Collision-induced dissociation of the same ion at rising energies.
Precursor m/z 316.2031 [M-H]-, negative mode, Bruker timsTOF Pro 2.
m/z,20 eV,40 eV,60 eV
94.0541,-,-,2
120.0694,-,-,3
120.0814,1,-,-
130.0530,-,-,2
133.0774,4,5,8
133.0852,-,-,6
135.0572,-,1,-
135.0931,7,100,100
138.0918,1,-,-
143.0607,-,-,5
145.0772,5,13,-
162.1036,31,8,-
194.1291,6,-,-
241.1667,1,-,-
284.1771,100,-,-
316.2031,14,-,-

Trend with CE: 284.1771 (C17H22N3O-) dominant early, 135.0931 (C8H11N2-) dominant late.
{"fragments": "284.1771 C17H22N3O-, 162.1036 C9H12N3-, 145.0772 C9H9N2-, 135.0931 C8H11N2-", "formula": "C18H27N3O2", "smiles": "COC1CC(c2nc(C)c(C)[nH]2)N(C(=O)C(C)=C2CCCC2)C1"}
